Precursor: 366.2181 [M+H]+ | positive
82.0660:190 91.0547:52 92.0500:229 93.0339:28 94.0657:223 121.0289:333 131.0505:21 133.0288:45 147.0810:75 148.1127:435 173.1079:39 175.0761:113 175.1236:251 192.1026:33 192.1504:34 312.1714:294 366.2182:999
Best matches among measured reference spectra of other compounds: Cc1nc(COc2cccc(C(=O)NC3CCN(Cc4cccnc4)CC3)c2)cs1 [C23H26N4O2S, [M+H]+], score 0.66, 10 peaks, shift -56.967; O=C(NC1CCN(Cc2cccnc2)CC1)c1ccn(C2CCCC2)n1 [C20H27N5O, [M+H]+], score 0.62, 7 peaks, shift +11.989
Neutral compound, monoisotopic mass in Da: 365.2103
Formulas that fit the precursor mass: C22H27N3O2 (+1.4 ppm), C20H26F3N3 (+8.1 ppm), C19H28F5N (-9.2 ppm); 35 CHNOPSFCl formulas within 10 ppm
Molecular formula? C22H27N3O2
State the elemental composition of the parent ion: C22H28N3O2+
Top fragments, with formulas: 312.1714 C18H22N3O2+; 175.1236 C11H15N2+; 148.1127 C10H14N+; 121.0289 C7H5O2+; 92.0500 C6H6N+
Structural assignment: O=C(NC1CCN(Cc2cccnc2)CC1)c1ccccc1OCC1CC1
Instrument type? Bruker timsTOF Pro 2
Energy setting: 20/40/60 eV combined
Collision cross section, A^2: 191.7
